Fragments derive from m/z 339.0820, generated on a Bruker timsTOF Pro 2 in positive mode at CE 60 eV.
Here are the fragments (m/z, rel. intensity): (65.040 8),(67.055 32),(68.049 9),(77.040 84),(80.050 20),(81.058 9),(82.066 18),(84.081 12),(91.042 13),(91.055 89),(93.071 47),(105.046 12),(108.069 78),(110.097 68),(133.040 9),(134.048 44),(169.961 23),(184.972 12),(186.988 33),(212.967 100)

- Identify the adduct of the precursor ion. [M+H]+
- Precursor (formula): C14H20BrN4O+
- Fragment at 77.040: C6H5+
- Anyone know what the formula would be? C14H19BrN4O
- Unsaturation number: 7
- What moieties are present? secondary amine, urea, pyridine, piperidine, pyrrolidine, aryl bromide
- Tentative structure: Cc1ncc(Br)cc1NC(=O)NC1CC2CCC(C1)N2
- Compound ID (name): 3-{8-azabicyclo[3.2.1]octan-3-yl}-1-(5-bromo-2-methylpyridin-3-yl)urea
